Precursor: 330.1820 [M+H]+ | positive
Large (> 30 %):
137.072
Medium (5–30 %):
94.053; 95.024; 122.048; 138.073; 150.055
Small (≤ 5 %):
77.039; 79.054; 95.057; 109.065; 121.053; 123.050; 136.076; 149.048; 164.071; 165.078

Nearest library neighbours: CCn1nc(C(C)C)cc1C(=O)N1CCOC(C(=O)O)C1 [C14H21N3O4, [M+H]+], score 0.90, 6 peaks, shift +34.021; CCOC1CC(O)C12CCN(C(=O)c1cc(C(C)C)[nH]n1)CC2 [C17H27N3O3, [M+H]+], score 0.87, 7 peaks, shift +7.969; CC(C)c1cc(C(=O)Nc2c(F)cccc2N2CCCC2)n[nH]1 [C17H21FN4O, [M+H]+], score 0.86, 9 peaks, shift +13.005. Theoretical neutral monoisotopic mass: 329.1739. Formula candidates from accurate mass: C18H23N3O3 (+2.4 ppm), C11H20FN9O2 (+7.1 ppm), C18H26ClF2N (+7.7 ppm); 36 CHNOPSFCl formulas within 10 ppm. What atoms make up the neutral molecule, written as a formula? C18H23N3O3. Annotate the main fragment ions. 150.055 C8H8NO2+; 149.048 C8H7NO2+; 137.072 C7H9N2O+; 122.048 C6H6N2O+; 94.053 C5H6N2+. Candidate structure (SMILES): c1c(C(C)C)nn(CC)c1C(=O)N1CCOc2ccc(OC)cc21. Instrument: Bruker timsTOF Pro 2. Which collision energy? 60 eV. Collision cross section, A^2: 176.2.
